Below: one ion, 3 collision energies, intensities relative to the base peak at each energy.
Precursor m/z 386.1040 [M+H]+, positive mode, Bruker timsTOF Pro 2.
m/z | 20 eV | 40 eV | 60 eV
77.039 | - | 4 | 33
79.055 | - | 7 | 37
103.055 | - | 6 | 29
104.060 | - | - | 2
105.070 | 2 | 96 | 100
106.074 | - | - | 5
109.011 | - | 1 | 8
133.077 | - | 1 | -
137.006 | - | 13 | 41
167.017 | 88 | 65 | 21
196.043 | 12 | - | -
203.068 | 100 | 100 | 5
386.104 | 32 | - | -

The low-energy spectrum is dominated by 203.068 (C10H10F3O+), the high-energy spectrum by 105.070 (C8H9+).
Determine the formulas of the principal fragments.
203.068 C10H10F3O+, 137.006 C7H5OS+, 105.070 C8H9+, 103.055 C8H7+
Which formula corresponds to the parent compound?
C18H18F3NO3S
Best-matching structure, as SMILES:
Cc1ccc(CNC(=O)c2cc3c(s2)CCOC3)c(OCC(F)(F)F)c1
